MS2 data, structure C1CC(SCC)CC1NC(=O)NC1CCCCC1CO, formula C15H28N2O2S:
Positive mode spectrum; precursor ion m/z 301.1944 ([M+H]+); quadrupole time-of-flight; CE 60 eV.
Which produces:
65.0386:15 67.0545:98 75.0262:6 77.0392:5 80.0624:3 84.0811:6 91.0546:9 93.0698:16 95.0856:100 129.0738:3
Collision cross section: 176.6
